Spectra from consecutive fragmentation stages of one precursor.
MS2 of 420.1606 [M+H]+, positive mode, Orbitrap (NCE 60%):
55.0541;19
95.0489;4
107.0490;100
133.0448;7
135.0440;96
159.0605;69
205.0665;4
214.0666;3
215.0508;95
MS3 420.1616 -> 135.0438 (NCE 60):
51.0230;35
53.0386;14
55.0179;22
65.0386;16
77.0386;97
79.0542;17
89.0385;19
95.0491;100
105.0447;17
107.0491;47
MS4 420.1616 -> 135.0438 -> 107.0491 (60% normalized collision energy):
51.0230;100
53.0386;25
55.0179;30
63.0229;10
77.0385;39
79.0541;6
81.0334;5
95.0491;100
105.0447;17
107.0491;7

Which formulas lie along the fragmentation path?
C25H23FNO4+ -(C17H16FNO2)-> C8H7O2+ -(CO)-> C7H7O+
1. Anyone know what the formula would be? C25H22FNO4
2. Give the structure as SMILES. N(Cc1ccc(C(=O)O)cc1)(CC1CC1)C(=O)c1ccc(Oc2ccccc2F)cc1
